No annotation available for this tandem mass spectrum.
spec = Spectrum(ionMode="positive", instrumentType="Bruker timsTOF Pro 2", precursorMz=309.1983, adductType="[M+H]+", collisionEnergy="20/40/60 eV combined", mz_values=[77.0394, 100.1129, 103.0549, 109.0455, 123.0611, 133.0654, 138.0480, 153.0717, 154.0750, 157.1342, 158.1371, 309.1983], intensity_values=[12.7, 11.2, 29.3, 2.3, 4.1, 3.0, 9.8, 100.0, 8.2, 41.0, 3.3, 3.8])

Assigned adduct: [M+H]+. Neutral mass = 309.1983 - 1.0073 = 308.1910 Da.
18 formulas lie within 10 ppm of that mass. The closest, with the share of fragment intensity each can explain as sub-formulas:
C17H25FN2O2 +3.3 ppm, 99%
C17H28N2OS -3.9 ppm, 43%
C12H26ClFN6 +6.1 ppm, 51%
C20H24N2O +7.0 ppm, 43%
C17H25FN2O2 was retained as the molecular formula: +3.3 ppm, RDBE 6, best fragment agreement.
Given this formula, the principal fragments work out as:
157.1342 C8H17N2O+, loss of C9H9FO
153.0717 C9H10FO+, loss of C8H16N2O
138.0480 C8H7FO+, loss of C9H19N2O
123.0611 C8H8F+, loss of C9H18N2O2
100.1129 C6H14N+, loss of C11H12FNO2
Identified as c1(OC)cccc(F)c1C(C)NCC(=O)N1CCCC(C)C1 (molecular formula C17H25FN2O2).
